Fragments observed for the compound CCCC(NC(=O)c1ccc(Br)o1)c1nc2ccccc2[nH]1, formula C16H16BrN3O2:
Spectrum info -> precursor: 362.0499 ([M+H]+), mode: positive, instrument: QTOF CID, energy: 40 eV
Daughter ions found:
mz,intensity
119.0609,55
131.0608,355
132.0687,401
158.0846,92
172.9237,102
173.1079,999
